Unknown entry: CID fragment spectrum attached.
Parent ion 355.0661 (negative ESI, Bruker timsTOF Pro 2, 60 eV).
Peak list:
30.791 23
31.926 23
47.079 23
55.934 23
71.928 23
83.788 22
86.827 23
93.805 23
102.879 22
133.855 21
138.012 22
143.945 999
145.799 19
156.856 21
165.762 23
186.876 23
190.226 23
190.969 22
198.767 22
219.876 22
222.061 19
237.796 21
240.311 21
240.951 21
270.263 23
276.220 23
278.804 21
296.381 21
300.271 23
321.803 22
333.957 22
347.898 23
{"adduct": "[M-H]-", "formula": "C15H21BrN2O3", "smiles": "CCn1cc(Br)cc1C(=O)N1CCCC(CCC(=O)O)C1"}
